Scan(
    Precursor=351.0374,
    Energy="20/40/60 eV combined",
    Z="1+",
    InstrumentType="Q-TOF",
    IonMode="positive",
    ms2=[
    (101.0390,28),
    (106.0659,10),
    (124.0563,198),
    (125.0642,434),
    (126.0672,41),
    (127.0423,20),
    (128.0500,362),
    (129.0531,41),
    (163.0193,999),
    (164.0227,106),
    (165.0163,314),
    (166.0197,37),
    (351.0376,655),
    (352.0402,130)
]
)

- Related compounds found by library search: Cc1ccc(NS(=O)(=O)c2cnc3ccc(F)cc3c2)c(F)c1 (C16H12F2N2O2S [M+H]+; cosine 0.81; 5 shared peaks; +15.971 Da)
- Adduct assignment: [M+H]+
- From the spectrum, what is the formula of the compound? C16H12ClFN2O2S
- Rings/DBs: 11
- What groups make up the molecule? aniline nitrogen; sulfonamide; benzene ring; pyridine; aryl fluoride; aryl chloride
- Compound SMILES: c1c(C)ccc(NS(=O)(=O)c2ccc(Cl)c3ncccc23)c1F
